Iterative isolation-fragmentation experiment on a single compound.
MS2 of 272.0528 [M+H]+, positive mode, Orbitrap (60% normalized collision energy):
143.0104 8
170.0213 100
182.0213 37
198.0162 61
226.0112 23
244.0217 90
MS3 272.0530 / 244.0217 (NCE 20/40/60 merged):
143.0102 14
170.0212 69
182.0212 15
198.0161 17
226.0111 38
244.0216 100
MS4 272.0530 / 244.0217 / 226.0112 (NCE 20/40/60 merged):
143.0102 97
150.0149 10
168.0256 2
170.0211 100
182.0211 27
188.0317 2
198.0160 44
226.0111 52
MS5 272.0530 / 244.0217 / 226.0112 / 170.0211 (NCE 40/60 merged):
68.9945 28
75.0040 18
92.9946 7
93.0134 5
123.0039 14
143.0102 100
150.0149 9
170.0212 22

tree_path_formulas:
C12H9F3NO3+, minus C2H4 gives C10H5F3NO3+, minus H2O gives C10H3F3NO2+, minus C2O2 gives C8H3F3N+
- Give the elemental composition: C12H8F3NO3
- Structure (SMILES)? CCOC(=O)c1c[nH]c2c(F)c(F)c(F)cc2c1=O
- What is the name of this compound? ethyl 6,7,8-trifluoro-4-hydroxyquinoline-3-carboxylate
